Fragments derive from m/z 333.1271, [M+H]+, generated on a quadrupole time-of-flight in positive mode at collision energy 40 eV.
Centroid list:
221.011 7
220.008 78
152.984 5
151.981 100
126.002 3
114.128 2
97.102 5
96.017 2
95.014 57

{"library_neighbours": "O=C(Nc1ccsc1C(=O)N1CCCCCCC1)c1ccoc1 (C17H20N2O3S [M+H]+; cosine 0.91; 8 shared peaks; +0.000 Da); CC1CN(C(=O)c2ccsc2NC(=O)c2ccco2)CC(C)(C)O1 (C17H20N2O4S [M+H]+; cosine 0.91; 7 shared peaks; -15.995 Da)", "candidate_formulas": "C17H20N2O3S (+1.1 ppm), C12H23F3N2OS2 (-1.7 ppm), C15H22F2N2S2 (+1.7 ppm); 72 CHNOPSFCl formulas within 10 ppm", "formula": "C17H20N2O3S", "smiles": "CC1CCC(NC(=O)c2sccc2NC(=O)c2ccoc2)CC1", "name": "N-{2-[(4-methylcyclohexyl)carbamoyl]thiophen-3-yl}furan-3-carboxamide"}
